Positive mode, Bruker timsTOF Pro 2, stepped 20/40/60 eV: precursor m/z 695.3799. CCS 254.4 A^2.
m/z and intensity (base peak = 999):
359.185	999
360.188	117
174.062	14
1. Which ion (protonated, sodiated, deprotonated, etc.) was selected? [2M+Na]+
2. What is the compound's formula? C20H24N4O
3. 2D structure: CCn1ccc(CNC(=O)N2C3C=C(c4ccccc4)CC2CC3)n1
